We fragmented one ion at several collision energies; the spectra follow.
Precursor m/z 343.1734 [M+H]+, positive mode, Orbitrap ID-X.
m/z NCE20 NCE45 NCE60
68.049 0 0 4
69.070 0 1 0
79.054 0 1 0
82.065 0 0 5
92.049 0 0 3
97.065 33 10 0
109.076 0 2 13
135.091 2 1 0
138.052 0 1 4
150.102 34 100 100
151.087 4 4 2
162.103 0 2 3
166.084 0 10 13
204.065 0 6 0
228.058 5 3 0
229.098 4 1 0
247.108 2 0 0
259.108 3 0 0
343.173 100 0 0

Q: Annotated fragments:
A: 166.084 C7H11F3N+, 150.102 C8H12N3+, 109.076 C6H9N2+, 97.065 C6H9O+
Q: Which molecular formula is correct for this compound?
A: C16H21F3N4O
Q: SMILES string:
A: FC(F)(F)CN1CCCC(C(=O)Nc2cc(C3CC3)nc(C)n2)C1
